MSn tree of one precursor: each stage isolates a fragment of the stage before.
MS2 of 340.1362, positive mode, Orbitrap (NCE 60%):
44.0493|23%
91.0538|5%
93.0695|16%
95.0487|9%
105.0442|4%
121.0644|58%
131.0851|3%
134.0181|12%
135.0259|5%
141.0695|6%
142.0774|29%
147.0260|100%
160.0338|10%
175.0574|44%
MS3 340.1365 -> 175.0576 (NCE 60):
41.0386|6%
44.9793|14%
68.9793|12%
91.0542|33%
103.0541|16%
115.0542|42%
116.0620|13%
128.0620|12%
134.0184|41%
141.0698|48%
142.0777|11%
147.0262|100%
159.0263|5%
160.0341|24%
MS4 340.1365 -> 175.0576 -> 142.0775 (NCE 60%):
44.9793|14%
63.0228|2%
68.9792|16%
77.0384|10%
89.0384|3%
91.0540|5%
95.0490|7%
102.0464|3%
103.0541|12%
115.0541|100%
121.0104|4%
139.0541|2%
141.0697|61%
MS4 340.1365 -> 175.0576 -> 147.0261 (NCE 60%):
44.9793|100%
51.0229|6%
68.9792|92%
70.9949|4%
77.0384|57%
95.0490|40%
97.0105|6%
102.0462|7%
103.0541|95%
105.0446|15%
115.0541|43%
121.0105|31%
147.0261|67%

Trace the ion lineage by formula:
C20H22NO2S+ -(C9H11NO2)-> C11H11S+ -(HS)-> C11H10+
C20H22NO2S+ -(C9H11NO2)-> C11H11S+ -(C2H4)-> C9H7S+
1. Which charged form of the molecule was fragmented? [M+H]+
2. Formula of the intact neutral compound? C20H21NO2S
3. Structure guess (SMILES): CC(Cc1csc2ccccc12)NC(=O)C(C)Oc1ccccc1
